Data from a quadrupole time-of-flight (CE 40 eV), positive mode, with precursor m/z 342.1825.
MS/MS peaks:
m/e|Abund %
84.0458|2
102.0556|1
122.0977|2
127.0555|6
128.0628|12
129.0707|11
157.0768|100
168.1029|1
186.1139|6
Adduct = [M+H]+
Formula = C19H23N3O3
Groups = carboxylic acid; tertiary amine; benzene ring; morpholine; pyrazole
Smiles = O=C(O)CC1CN(Cc2cc(-c3ccccc3)n[nH]2)C2(CCC2)CO1
